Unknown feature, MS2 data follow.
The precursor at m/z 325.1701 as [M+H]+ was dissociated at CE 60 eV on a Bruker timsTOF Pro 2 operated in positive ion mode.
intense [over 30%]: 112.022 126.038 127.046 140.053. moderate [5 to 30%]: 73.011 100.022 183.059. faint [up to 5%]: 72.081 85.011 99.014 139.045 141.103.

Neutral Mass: 324.1620
Precursor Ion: C15H25N4O2S+
Fragments: 183.059 C8H11N2OS+, 140.053 C7H10NS+, 127.046 C6H9NS+, 126.038 C6H8NS+, 112.022 C5H6NS+
Formula: C15H24N4O2S
Rdbe: 6
Groups: lactam, urea, thiazole
Smiles: CCN1CCCN(C(=O)NCC(C)c2ncc(C)s2)CC1=O
